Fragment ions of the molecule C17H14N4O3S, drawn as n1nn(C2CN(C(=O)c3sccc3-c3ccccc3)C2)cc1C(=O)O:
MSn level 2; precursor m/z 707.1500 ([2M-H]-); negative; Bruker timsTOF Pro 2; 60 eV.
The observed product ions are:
66.0350   0.11 C4H4N-
121.0410   0.03 C6H5N2O-
133.0123   0.08
159.0274   1.00 C10H7S-
173.0435   0.03
